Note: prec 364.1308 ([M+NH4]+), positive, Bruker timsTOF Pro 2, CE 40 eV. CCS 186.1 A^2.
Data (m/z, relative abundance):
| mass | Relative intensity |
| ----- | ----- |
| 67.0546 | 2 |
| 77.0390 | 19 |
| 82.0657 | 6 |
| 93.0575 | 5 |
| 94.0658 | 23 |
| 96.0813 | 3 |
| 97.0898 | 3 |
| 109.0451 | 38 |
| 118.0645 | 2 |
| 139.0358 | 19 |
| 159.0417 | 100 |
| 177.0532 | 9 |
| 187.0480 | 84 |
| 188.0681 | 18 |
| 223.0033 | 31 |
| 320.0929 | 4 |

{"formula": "C15H17F3N2O2S", "groups": "nitrile, sulfonamide, benzene ring, trifluoromethyl", "smiles": "CN(C(C)(C#N)C1CC1)S(=O)(=O)c1ccc(CC(F)(F)F)cc1"}
